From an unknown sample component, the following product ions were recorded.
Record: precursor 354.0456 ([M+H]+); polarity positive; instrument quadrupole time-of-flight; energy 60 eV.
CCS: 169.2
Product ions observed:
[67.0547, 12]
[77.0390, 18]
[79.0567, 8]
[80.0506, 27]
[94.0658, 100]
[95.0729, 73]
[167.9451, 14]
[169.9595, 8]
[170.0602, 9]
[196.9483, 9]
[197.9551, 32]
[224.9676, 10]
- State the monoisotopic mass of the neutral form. 353.0375
- Annotate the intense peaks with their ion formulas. 224.9676 C8H6BrN2O+; 197.9551 C7H5BrNO+; 167.9451 C6H3BrN+; 95.0729 C6H9N+; 94.0658 C6H8N+; 80.0506 C5H6N+; 77.0390 C6H5+; 67.0547 C5H7+
- Which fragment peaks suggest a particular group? 77.0390 = phenyl
- Empirical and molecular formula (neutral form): C14H16BrN3O3
- What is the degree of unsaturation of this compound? 8
- Give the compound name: 2-[1-(5-bromo-1,2-benzoxazol-3-yl)-3-hydroxypiperidin-3-yl]acetamide
- Propose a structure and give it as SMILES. NC(=O)CC1(O)CCCN(c2noc3ccc(Br)cc23)C1
